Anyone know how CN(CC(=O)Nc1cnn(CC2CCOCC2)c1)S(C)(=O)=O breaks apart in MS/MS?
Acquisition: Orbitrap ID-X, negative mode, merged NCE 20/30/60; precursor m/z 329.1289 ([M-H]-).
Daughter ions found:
big peaks: m/z 251.1506 [C12H19N4O2-]	78.9853 [CH3O2S-]	329.1280 [C13H21N4O4S-]
mid-size peaks: m/z 63.9619 [O2S-]	108.0199 [C4H2N3O-]	148.0068 [C4H6NO3S-]
small peaks: m/z 181.0979	180.1139 [C9H14N3O-]	81.0327 [C3H3N3-]	153.0777 [C6H9N4O-]
